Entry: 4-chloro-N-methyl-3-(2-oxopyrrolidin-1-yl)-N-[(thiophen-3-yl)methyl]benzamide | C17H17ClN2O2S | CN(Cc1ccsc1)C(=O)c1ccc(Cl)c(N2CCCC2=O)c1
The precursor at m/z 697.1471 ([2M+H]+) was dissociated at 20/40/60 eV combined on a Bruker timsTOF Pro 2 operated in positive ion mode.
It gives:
productMz = [97.0107, 222.0324, 265.0742, 349.0771]
intensity = [673, 185, 34, 999]
Collision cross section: 249.7
